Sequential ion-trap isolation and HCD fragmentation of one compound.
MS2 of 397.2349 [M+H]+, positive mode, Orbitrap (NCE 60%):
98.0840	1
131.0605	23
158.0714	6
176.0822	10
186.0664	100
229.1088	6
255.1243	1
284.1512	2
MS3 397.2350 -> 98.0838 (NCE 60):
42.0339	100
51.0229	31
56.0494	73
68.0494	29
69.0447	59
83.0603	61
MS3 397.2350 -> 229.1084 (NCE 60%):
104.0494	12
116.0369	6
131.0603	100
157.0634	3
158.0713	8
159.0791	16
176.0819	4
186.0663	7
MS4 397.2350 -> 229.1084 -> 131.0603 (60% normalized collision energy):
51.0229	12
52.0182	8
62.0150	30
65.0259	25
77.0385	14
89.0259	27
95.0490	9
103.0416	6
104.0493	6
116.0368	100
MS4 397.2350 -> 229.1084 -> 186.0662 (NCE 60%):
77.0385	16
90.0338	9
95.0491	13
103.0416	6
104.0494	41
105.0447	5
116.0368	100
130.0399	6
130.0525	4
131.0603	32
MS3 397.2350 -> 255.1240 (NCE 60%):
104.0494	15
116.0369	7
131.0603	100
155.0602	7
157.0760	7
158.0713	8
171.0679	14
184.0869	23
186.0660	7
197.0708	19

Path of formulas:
C21H29N6O2+ -(C16H19N4O2)-> C5H10N2+
C21H29N6O2+ -(C9H16N2O)-> C12H13N4O+ -(C4H6N2O)-> C8H7N2+
C21H29N6O2+ -(C9H16N2O)-> C12H13N4O+ -(C2H5N)-> C10H8N3O+
C21H29N6O2+ -(C7H14N2O)-> C14H15N4O+
- Formula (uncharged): C21H28N6O2
- What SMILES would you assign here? CNc1ncnc2cc(C(=O)N3CCN(CC(=O)N4CCCCC4)CC3)ccc12
